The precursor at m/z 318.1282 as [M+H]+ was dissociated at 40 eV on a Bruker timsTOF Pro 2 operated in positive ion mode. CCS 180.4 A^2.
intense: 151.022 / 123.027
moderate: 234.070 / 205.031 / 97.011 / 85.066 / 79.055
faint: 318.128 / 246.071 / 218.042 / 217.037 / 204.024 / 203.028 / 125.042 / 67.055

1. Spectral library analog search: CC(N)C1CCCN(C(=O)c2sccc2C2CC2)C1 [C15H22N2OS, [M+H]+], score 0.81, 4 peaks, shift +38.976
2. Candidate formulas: C8H21ClFN7OS (+2.6 ppm), C16H19N3O2S (+3.5 ppm), C18H20ClNO2 (+8.4 ppm), C17H20NO3P (+9.0 ppm), C21H19NS (-9.1 ppm); 49 CHNOPSFCl formulas within 10 ppm
3. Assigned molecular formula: C16H19N3O2S
4. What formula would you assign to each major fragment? 234.070 C11H12N3OS+, 204.024 C9H6N3OS+, 151.022 C8H7OS+, 125.042 C7H9S+, 123.027 C7H7S+, 97.011 C5H5S+, 85.066 C5H9O+, 67.055 C5H7+
5. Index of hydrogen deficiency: 9
6. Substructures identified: amide; thiophene; pyrazole
7. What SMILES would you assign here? O=C(Nc1cnn(CC2CCCO2)c1)c1sccc1C1CC1
